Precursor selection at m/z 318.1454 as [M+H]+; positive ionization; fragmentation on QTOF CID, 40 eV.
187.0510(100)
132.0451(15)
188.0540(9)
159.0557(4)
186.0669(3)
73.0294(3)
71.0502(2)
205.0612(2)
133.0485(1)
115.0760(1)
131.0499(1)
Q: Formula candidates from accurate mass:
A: C16H19N3O4 (+1.8 ppm), C12H26F2NO2PS (-2.7 ppm), C7H18F3N9S (+7.3 ppm); 41 CHNOPSFCl formulas within 10 ppm
Q: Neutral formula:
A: C16H19N3O4
Q: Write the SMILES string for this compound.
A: CC(NC(=O)c1cc(-c2ccc(O)cc2)n[nH]1)C1COCCO1
